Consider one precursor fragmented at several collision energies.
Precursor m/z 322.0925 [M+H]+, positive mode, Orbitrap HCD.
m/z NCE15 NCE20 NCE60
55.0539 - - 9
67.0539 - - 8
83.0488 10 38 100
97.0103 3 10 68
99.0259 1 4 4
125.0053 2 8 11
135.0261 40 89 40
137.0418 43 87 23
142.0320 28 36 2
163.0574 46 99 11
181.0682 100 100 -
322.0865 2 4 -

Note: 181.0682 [C10H13OS+] is the top peak at low CE, replaced by 83.0488 [C5H7O+] once the energy is high.
fragments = 181.0682 C10H13OS+; 163.0574 C10H11S+; 142.0320 C6H8NOS+; 137.0418 C8H9S+; 135.0261 C8H7S+; 125.0053 C6H5OS+; 97.0103 C5H5S+; 83.0488 C5H7O+
formula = C16H19NO2S2
smiles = Cc1csc(C(=O)NC(c2cccs2)C2CCOCC2)c1
name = 4-methyl-N-[(oxan-4-yl)(thiophen-2-yl)methyl]thiophene-2-carboxamide
